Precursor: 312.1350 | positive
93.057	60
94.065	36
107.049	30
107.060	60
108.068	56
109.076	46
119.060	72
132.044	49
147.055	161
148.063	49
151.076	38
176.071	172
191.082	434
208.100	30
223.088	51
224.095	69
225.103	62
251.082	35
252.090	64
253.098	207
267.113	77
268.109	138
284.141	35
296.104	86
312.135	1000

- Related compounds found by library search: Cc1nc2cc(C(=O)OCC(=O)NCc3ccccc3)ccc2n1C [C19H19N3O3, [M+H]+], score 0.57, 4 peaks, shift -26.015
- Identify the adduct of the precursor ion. [M+H]+
- Proposed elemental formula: C17H17N3O3
- Annotate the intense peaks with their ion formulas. 296.104 C16H14N3O3+, 268.109 C15H14N3O2+, 267.113 C16H15N2O2+, 253.098 C15H13N2O2+, 191.082 C10H11N2O2+, 176.071 C10H10NO2+, 147.055 C8H7N2O+, 119.060 C7H7N2+
- Compound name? CFM-2
- Which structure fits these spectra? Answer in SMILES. COc1cc2c(cc1OC)C(c1ccc(N)cc1)=NNC(=O)C2
- Instrument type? Orbitrap ID-X
- CE: NCE 20/45/60 merged
